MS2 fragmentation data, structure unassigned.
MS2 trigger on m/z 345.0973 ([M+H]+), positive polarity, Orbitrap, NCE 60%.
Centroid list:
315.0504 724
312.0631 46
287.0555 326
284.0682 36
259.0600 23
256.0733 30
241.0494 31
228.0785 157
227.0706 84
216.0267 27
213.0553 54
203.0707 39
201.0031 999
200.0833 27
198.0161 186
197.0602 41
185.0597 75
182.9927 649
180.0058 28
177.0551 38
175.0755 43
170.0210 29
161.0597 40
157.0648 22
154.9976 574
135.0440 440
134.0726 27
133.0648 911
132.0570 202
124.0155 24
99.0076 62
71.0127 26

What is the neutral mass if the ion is [M+H]+? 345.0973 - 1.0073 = 344.0900 Da.
A 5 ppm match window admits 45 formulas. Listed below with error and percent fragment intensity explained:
C13H13N8O2P +0.3 ppm, 91%
C15H16F3N2O2P -0.4 ppm, 81%
C18H16O7 +1.2 ppm, 100%
C16H18F2O4S +1.9 ppm, 97%
C15H17FO8 -2.1 ppm, 85%
Most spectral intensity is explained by C18H16O7; it sits at +1.2 ppm with RDBE 11.
Proposed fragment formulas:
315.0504 C16H11O7+, loss of C2H6
312.0631 C17H12O6+, loss of CH5O
287.0555 C15H11O6+, loss of C3H6O
284.0682 C16H12O5+, loss of C2H5O2
177.0551 C10H9O3+, loss of C8H8O4
Solution: Nevadensin (C18H16O7), SMILES COc1ccc(-c2cc(=O)c3c(O)c(OC)c(O)c(OC)c3o2)cc1.
NP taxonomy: Shikimates and Phenylpropanoids > Flavonoids > Flavones
Where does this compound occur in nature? Mentha x piperita, Limnophila geoffrayi, Ocimum americanum, Helianthus annuus, among others
